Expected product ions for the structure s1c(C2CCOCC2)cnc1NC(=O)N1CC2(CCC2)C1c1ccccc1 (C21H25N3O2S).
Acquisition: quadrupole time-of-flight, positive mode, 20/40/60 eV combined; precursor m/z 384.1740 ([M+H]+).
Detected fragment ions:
big peaks [>30%]	185.075 [C8H13N2OS+]; 211.055; 240.081
mid-size peaks [5-30%]	129.071 [C10H9+]; 157.102 [C12H13+]; 228.081; 384.175 [C21H26N3O2S+]
small peaks [<5%]	174.129 [C12H16N+]
CCS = 197.6
